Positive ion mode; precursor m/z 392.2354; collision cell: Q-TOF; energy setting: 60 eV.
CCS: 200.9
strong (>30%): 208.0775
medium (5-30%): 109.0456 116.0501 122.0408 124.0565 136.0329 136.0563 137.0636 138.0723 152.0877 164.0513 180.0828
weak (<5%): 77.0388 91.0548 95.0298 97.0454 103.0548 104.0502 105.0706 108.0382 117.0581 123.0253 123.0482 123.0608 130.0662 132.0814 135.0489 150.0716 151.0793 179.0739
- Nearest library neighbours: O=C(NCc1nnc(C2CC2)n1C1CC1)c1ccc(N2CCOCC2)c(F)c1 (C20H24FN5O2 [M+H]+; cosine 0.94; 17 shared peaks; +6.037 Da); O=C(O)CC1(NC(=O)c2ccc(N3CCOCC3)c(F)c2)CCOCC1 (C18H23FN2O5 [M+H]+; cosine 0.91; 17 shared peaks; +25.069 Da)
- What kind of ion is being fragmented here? [M+H]+
- Which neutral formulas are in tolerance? C18H31F2N3O4 (-0.4 ppm), C21H30FN3O3 (+2.6 ppm), C21H33N3O2S (-3.1 ppm), C18H31F6NO (-7.3 ppm); 45 CHNOPSFCl formulas within 10 ppm
- Formula: C21H30FN3O3
- Fragment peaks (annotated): 208.0775 C11H11FNO2+; 180.0828 C10H11FNO+; 109.0456 C7H6F+
- Any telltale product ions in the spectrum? 109.0456 = fluorobenzyl
- Substructure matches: amide, aniline nitrogen, benzene ring, piperidine, morpholine, aryl fluoride
- Predicted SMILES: CC(C)N(C)C(=O)C1CCN(C(=O)c2ccc(N3CCOCC3)c(F)c2)CC1
